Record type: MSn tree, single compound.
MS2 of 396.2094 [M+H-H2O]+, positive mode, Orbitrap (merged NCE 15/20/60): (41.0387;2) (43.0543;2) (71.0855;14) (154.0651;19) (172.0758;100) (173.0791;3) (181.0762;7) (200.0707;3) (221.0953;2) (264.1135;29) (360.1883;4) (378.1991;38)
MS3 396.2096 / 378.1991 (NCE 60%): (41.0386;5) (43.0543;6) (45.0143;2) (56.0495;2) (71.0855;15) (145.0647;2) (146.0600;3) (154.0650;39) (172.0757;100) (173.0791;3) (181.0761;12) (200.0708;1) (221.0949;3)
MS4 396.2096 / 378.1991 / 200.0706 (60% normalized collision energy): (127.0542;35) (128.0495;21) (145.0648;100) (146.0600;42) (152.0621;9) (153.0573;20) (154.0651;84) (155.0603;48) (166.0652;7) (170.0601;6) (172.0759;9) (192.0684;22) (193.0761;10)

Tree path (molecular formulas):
C21H27BN3O4+, minus H2O gives C21H25BN3O3+
{"formula": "C21H28BN3O5", "smiles": "CC(C)CC(NC(=O)C(NC(=O)c1cccc(-c2ccccc2)n1)C(C)O)B(O)O", "name": "Delanzomib"}
